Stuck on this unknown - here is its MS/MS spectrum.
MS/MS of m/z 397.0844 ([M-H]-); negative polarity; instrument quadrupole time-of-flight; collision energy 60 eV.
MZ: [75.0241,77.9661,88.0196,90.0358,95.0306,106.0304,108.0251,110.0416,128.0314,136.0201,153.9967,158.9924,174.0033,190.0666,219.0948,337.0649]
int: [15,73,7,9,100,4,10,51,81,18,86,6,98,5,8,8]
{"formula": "C18H17F3N2O3S", "smiles": "O=C(Nc1cccc(F)c1F)C1CCN(S(=O)(=O)c2ccccc2F)CC1"}
